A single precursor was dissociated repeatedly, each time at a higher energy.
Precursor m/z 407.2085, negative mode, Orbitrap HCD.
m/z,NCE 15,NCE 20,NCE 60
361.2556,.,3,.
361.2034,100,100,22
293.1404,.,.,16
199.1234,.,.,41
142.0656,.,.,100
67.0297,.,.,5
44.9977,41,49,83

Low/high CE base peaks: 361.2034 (C22H25N4O-) / 142.0656 (C10H8N-).
1. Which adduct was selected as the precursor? [M+HCOO]-
2. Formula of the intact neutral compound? C22H26N4O
3. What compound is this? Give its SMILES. O=C(c1ccnn1C1CCCC1)N1CCC(c2c[nH]c3ccccc23)CC1
